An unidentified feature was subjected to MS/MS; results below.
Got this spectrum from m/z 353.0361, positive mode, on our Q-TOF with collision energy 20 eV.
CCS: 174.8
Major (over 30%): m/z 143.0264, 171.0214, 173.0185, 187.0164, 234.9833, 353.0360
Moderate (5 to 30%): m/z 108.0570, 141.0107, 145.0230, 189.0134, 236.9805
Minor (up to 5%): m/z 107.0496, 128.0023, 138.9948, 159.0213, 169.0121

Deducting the [M+H]+ adduct from the precursor gives 353.0361 - 1.0073 = 352.0288 Da.
Taking C15H13ClN2O4S from the 151 candidates at 10 ppm (+1.0 ppm error, RDBE 10).
Given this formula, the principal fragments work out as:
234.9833 C8H8ClO4S+, loss of C7H6N2
171.0214 C8H8ClO2+, loss of C7H6N2O2S
143.0264 C7H8ClO+, loss of C8H6N2O3S
141.0107 C7H6ClO+, loss of C8H8N2O3S
138.9948 C7H4ClO+, loss of C8H10N2O3S
Portions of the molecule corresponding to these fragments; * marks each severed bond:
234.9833 *S(=O)(=O)c1cc(OC)c(Cl)cc1OC
171.0214 *c1cc(OC)c(Cl)cc1OC
Compound: O(C)c1cc(Cl)c(OC)cc1S(=O)(=O)n1cnc2ccccc21; Formula: C15H13ClN2O4S
